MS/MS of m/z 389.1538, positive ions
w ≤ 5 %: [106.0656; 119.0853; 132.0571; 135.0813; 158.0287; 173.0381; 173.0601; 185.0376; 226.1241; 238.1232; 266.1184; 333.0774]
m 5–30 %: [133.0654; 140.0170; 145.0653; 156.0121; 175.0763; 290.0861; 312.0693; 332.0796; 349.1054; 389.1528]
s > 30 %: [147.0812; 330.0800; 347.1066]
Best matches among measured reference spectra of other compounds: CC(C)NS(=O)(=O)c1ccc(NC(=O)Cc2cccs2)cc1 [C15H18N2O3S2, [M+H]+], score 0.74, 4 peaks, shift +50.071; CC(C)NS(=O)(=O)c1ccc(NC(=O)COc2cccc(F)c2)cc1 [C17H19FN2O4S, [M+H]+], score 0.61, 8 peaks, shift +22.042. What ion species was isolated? [M+H]+. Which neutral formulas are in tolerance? C11H23F6N4O2P (+0.6 ppm), C20H24N2O4S (+2.2 ppm), C16H30ClFO5S (-5.5 ppm), C22H25ClO4 (+6.1 ppm), C13H16F4N10 (-7.8 ppm); 125 CHNOPSFCl formulas within 10 ppm. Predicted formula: C20H24N2O4S. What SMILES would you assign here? CC(C)NS(=O)(=O)c1ccc(NC(=O)COc2ccc3c(c2)CCC3)cc1. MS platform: Bruker timsTOF Pro 2. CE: 20 eV. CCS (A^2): 207.0.
